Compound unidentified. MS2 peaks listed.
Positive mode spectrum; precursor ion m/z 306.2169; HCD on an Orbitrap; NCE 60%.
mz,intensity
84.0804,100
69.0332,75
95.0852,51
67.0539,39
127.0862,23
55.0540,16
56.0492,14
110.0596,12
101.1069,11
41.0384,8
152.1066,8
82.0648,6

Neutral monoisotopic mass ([M+H]+): 306.2169 - 1.0073 = 305.2096 Da
Accurate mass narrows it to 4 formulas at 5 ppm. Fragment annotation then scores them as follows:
C12H28ClN7 +0.5 ppm, 68%
C17H27N3O2 -2.3 ppm, 100%
C10H24FN9O +2.7 ppm, 100%
C10H27N9S -4.6 ppm, 68%
Fragment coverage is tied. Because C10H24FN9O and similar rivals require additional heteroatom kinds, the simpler C17H27N3O2 is chosen (-2.3 ppm; RDBE 6).
Fragments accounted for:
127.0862 C6H11N2O+, loss of C11H17NO
95.0852 C7H11+, loss of C10H17N3O2
84.0804 C5H10N+, loss of C12H18N2O2; tetrahydropyridinium (piperidine type)
69.0332 C4H5O+, loss of C13H23N3O
67.0539 C5H7+, loss of C12H21N3O2
Fragment-to-structure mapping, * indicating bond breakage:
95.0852 *CC1=CCCCC1
84.0804 *C1CCN(*)CC1
69.0332 *C(=O)C1CC1
This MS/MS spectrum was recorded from O=C(NCC1=CCCCC1)NC1CCN(C(=O)C2CC2)CC1, which has the formula C17H27N3O2.
